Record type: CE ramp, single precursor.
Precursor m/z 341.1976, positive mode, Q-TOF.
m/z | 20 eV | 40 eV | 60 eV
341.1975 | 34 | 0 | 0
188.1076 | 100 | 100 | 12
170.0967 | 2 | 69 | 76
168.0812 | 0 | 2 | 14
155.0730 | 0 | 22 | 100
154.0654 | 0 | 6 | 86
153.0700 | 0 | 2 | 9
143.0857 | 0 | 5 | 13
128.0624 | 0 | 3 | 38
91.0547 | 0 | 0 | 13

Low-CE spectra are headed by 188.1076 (C12H14NO+); high-CE spectra are headed by 155.0730 (C11H9N+).
ADDUCT: [M+H]+
FORMULA: C19H24N4O2
SMILES: Cc1ccc(N2CCCC2)c(C(=O)NC2CC(O)C2n2cccn2)c1
